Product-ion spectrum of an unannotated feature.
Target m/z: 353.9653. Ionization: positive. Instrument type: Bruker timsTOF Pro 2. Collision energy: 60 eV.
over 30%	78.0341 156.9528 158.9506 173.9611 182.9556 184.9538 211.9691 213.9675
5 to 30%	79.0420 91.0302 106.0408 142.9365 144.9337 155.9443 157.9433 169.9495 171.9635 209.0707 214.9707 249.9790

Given [M+H]+, one obtains M = 353.9653 - 1.0073 = 352.9580 Da.
Elemental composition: C11H8BrN5O2S, -0.5 ppm, RDBE 10.
Fragment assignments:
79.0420 C5H5N+, loss of C6H4BrN4O2S
78.0341 C5H4N+, loss of C6H5BrN4O2S
These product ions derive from O=S(=O)(Nc1nc2ccc(Br)cn2n1)c1cccnc1, molecular formula C11H8BrN5O2S.
